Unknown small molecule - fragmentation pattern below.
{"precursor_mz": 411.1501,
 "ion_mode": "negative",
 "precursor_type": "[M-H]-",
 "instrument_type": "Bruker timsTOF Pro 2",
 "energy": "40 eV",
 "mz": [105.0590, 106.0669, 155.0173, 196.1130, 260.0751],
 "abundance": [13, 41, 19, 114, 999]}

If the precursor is [M-H]-, then M = 411.1501 + 1.0073 = 412.1574 Da.
Taking C21H24N4O3S from the 154 candidates at 10 ppm (+1.1 ppm error, RDBE 12).
Main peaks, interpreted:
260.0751 C14H14NO2S-, loss of C7H9N3O
106.0669 C7H8N-, loss of C14H15N3O3S
Substructures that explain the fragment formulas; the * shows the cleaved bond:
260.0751 *N(c1ccc(C)cc1)S(=O)(=O)c1ccc(C)cc1
106.0669 *N(*)c1ccc(C)cc1
Spectrum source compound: Cc1ccc(N(CCC(=O)Nc2cnn(C)c2)S(=O)(=O)c2ccc(C)cc2)cc1, C21H24N4O3S.
